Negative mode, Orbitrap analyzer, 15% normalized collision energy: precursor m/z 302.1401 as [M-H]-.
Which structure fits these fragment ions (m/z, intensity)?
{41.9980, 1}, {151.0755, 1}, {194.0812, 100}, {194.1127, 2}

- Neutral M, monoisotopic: 303.1471
- Which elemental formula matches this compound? C17H21NO4
- Best-matching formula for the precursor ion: C17H20NO4-
- Can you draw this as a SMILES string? O=C(NC(C(=O)O)C(C1CC1)C1CC1)OCc1ccccc1
